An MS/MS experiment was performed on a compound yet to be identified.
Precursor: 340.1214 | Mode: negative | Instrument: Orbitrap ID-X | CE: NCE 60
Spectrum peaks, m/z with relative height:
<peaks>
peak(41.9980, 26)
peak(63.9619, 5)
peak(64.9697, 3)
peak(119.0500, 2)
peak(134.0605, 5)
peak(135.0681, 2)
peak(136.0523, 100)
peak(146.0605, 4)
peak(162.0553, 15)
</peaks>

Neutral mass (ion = [M-H]-): 340.1214 + 1.0073 = 341.1287 Da.
5 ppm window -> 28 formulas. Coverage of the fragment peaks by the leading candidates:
C17H16FN5O2 -0.4 ppm, 95%
C18H20N3O2P -1.9 ppm, 95%
C16H23NO5S -3.0 ppm, 100%
C12H19N7O3S +4.9 ppm, 100%
Fragment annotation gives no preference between C16H23NO5S and C12H19N7O3S; C16H23NO5S is the formula (-3.0 ppm, RDBE 6).
Fragment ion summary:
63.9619 O2S-, loss of C16H22NO3
41.9980 CNO-, loss of C15H22O4S; cyanate
The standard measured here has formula C16H23NO5S and structure COc1ccc(S(=O)(=O)NC(=O)C2CCCOCC2)c(C)c1C.
